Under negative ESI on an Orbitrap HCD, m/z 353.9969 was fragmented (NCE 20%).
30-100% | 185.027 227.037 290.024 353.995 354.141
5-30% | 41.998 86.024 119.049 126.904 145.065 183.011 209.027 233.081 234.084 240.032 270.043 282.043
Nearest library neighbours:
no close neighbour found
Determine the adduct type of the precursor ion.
[M-H]-
Theoretical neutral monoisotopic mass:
355.0048
What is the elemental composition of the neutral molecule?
C12H15Cl2NO5S
Assign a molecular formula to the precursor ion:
C12H14Cl2NO5S-
So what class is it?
Benzenoids > Benzene and substituted derivatives > Benzenesulfonyl compounds
Which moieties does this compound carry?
amide, sulfone, alcohol, benzene ring
Putative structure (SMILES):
CS(=O)(=O)c1ccc(C(O)C(CO)NC(=O)C(Cl)Cl)cc1
Name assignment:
thiamphenicol
